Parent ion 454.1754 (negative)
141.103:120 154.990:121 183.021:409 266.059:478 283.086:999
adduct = [M+HCOO]-
formula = C20H28ClN3O4
fragments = 283.086 C13H16ClN2O3-, 266.059 C13H13ClNO3-, 154.990 C7H4ClO2-, 141.103 C7H13N2O-
groups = amide; urea; benzene ring; aryl chloride
smiles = O=C(CCNC(=O)NC1CCCCC1)NCCc1cc(Cl)c2c(c1)OCCO2
instrument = Bruker timsTOF Pro 2
collision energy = 40 eV
ccs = 203.3
